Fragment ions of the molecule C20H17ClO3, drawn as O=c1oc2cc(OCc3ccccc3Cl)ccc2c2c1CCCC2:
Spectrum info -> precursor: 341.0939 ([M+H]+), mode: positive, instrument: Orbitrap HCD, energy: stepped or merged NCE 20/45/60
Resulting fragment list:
low (<5%): m/z 89.0382 [C7H5+]
mid (5-30%): m/z 188.0828 [C12H12O2+]
high (>30%): m/z 125.0148 [C7H6Cl+] / 216.0778 [C13H12O3+] / 341.0937 [C20H18ClO3+]
